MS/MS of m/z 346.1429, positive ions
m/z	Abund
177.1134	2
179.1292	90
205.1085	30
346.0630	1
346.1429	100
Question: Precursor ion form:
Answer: [M+H]+
Question: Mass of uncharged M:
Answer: 345.1356
Question: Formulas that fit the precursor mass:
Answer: C17H20ClN5O (0.0 ppm), C13H21FN5O3P (-2.8 ppm), C15H25ClN3O2P (-4.8 ppm); 32 CHNOPSFCl formulas within 5 ppm
Question: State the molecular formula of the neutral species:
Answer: C17H20ClN5O
Question: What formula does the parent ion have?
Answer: C17H21ClN5O+
Question: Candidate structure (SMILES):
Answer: Cc1ccc(NC(=O)NCc2ccnc(N3CCCC3)n2)c(Cl)c1
Question: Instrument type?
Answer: Orbitrap ID-X
Question: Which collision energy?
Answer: NCE 20
